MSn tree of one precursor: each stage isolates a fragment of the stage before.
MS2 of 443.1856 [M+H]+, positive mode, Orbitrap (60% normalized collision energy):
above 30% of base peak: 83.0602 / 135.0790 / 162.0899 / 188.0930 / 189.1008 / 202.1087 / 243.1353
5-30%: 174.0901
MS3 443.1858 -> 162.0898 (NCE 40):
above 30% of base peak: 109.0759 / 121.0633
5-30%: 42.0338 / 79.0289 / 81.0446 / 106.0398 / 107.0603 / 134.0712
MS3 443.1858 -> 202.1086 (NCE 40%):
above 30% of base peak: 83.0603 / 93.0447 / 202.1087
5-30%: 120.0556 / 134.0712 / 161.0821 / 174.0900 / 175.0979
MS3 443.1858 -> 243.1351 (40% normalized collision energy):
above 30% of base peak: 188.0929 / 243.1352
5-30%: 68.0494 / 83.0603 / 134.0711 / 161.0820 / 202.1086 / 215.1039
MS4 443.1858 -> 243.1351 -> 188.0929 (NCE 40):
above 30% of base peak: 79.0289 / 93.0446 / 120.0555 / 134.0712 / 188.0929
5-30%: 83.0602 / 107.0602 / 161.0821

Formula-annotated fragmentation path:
C21H27N6O3S+ -(C13H17N2O3S)-> C8H10N4+
C21H27N6O3S+ -(C11H15NO3S)-> C10H12N5+
C21H27N6O3S+ -(C9H12O3S)-> C12H15N6+ -(C3H5N)-> C9H10N5+
{"formula": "C21H26N6O3S", "smiles": "COc1cc(S(=O)(=O)N2CCN(c3cc(-n4ccnc4C)ncn3)CC2)c(C)cc1C"}
